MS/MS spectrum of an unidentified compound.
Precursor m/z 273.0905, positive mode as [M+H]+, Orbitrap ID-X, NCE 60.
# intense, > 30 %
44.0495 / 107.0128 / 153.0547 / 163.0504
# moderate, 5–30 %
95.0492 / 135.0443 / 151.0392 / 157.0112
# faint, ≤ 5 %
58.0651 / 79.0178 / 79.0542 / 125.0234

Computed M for [M+H]+: 273.0905 - 1.0073 = 272.0832
We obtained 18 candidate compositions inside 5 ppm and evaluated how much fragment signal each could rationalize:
C9H10F2N6O2 -0.4 ppm, 77%
C11H16N2O4S +0.5 ppm, 97%
C10H14FN4O2P -2.3 ppm, 77%
C11H14ClFN4O -2.9 ppm, 44%
C6H11F3N6O3 -4.6 ppm, 64%
Record: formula C11H16N2O4S; mass accuracy +0.5 ppm; RDBE 5; chosen by fragment support.
Fragment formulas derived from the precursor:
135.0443 C8H7O2+, loss of C3H10N2O2S
107.0128 C6H3O2+, loss of C5H14N2O2S
95.0492 C6H7O+, loss of C5H10N2O3S
79.0542 C6H7+, loss of C5H10N2O4S
44.0495 C2H6N+, loss of C9H11NO4S
Assign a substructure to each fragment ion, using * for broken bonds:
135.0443 *c1ccc2c(c1)OCCO2
The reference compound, CN(CCN)S(=O)(=O)c1ccc2c(c1)OCCO2, has the formula C11H16N2O4S.
